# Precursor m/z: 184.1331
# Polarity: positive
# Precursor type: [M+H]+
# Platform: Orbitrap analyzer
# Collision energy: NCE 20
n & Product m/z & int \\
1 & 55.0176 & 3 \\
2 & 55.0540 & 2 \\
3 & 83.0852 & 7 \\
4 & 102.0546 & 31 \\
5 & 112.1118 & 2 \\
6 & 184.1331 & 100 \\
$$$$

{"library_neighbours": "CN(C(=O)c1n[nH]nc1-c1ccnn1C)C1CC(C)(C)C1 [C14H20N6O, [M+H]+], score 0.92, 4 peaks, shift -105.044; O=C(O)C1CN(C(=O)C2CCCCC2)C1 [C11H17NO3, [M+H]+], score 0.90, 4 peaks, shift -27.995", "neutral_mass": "183.1259", "formula": "C10H17NO2", "groups": "carboxylic acid; tertiary amine", "smiles": "OC(=O)C1CN(C2CCCCC2)C1"}
